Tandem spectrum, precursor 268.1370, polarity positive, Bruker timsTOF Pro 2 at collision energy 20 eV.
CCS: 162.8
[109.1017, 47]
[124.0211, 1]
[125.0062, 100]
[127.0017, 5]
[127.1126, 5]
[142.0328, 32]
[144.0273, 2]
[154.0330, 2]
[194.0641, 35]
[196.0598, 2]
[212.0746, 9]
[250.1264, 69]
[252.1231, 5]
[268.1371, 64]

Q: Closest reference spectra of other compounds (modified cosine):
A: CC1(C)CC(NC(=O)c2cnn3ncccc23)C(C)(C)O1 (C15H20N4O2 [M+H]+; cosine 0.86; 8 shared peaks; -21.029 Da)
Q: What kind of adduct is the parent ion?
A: [M+H]+
Q: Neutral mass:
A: 267.1293
Q: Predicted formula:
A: C14H21NO2S
Q: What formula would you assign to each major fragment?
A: 250.1264 C14H20NOS+; 194.0641 C10H12NOS+; 142.0328 C6H8NOS+; 125.0062 C6H5OS+; 109.1017 C8H13+
Q: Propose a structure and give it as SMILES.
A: C(=O)(NC1CC(C)(C)OC1(C)C)c1ccc(C)s1
Q: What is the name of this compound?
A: 5-methyl-N-(2,2,5,5-tetramethyloxolan-3-yl)thiophene-2-carboxamide
